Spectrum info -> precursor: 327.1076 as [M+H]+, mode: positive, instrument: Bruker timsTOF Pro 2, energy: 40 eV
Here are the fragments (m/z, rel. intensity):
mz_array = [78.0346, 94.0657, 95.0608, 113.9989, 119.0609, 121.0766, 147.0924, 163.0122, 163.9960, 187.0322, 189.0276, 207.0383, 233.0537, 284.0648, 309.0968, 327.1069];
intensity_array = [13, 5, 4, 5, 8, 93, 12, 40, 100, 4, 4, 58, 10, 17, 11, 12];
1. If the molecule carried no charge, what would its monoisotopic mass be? 326.0991
2. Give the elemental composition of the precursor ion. C14H14F3N4O2+
3. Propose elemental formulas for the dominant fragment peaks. 207.0383 C7H6F3N2O2+; 163.9960 C5HF3NO2+; 163.0122 C5H2F3N2O+
4. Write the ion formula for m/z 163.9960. C5HF3NO2+
5. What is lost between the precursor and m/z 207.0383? C7H8N2
6. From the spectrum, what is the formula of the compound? C14H13F3N4O2
7. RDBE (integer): 9
8. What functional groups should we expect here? amide, aniline nitrogen, pyridine, piperazine, trifluoromethyl
9. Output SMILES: O=C(c1ncoc1C(F)(F)F)N1CCN(c2ccccn2)CC1
